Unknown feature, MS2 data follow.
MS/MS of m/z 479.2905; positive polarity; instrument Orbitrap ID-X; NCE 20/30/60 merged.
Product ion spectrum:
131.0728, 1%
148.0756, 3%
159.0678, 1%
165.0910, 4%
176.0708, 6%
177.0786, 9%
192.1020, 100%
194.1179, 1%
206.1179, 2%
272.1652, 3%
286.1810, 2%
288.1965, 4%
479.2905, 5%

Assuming [M+H]+, what neutral mass results? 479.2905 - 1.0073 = 478.2832 Da.
Of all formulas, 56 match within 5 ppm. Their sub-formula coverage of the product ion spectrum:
C29H38N2O4 +0.1 ppm, 100%
C22H38N8O2S -1.3 ppm, 100%
C24H39ClN6O2 +1.9 ppm, 100%
C26H39FN2O5 -2.3 ppm, 100%
Coverage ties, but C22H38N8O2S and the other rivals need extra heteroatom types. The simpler C29H38N2O4 is right (+0.1 ppm; RDBE 12).
Key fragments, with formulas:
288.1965 C18H26NO2+, loss of C11H13NO2
192.1020 C11H14NO2+, loss of C18H25NO2
177.0786 C10H11NO2+, loss of C19H28NO2
176.0708 C10H10NO2+, loss of C19H29NO2
165.0910 C10H13O2+, loss of C19H26N2O2
148.0756 C9H10NO+, loss of C20H29NO3
Fragment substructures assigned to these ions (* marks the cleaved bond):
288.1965 *CC1=C(CC)CN2CCc3cc(OC)c(OC)cc3C2C1
192.1020 *C1NCCc2cc(OC)c(OC)cc21
Compound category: Organoheterocyclic compounds / Tetrahydroisoquinolines
These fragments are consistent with Dehydroemetine, C29H38N2O4 (CCC1=C(CC2NCCc3cc(OC)c(OC)cc32)CC2c3cc(OC)c(OC)cc3CCN2C1).
Stereo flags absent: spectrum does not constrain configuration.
